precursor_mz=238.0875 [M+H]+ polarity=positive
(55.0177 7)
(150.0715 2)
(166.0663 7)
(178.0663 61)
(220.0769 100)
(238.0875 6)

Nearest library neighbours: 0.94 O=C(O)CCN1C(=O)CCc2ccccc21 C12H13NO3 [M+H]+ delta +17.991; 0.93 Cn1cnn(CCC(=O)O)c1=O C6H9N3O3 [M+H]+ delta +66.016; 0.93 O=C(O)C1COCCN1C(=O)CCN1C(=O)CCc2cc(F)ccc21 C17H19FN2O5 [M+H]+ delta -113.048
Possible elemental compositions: C12H12FNO3 (+0.4 ppm), C9H17Cl2N3 (+1.1 ppm), C10H14F3NS (+1.3 ppm), C8H11N7S (+2.4 ppm), C6H13FN5O2P (+4.8 ppm); 7 CHNOPSFCl formulas within 5 ppm
Molecular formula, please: C12H12FNO3
Peak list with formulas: 220.0769 C12H11FNO2+; 178.0663 C10H9FNO+; 166.0663 C9H9FNO+; 55.0177 C3H3O+
Which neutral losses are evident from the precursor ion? H2O (water) to 220.0769; C2H4O2 (acetic acid) to 178.0663
Tentative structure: O=C(O)CCN1C(=O)CCc2cc(F)ccc21
MS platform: Orbitrap ID-X
Which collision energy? NCE 15%
